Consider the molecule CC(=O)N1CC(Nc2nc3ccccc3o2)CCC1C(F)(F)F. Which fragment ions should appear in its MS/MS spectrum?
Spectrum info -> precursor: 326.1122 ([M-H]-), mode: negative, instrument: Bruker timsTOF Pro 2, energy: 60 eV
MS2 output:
ProductMz: 104.038, 105.022, 118.029, 132.033
rel_int: 7, 3, 3, 100
CCS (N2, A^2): 169.1
